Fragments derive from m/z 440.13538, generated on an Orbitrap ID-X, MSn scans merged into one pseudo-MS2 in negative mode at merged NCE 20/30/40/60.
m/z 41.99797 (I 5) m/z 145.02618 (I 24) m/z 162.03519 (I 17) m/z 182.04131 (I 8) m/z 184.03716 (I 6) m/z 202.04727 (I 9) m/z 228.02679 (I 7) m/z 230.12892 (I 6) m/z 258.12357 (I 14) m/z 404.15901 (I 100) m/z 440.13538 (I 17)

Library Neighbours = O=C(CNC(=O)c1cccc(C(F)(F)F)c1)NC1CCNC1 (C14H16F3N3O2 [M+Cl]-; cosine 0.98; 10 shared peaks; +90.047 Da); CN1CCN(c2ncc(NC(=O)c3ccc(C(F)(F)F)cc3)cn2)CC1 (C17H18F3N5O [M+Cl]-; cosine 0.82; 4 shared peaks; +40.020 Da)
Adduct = [M+Cl]-
Formula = C21H22F3N3O2
Diagnostic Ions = 41.99797 = cyanate
Smiles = O=C(CNC(=O)c1cccc(C(F)(F)F)c1)NC1CCN(Cc2ccccc2)C1
